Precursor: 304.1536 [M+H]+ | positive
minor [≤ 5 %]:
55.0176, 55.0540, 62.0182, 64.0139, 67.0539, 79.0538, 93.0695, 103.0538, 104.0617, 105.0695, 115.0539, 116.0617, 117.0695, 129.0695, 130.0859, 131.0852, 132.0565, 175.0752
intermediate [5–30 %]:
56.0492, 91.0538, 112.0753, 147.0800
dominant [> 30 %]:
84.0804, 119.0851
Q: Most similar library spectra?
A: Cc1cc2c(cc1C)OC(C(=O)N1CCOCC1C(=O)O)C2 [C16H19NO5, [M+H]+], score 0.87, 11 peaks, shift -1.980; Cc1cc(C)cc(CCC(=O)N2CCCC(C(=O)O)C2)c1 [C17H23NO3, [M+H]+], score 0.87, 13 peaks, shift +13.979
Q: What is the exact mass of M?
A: 303.1471
Q: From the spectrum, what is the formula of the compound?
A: C17H21NO4
Q: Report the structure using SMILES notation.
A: Cc1cc2c(cc1C)OC(C(=O)N1CCCC(C(=O)O)C1)C2
Q: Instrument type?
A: Orbitrap ID-X
Q: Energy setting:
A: NCE 60%
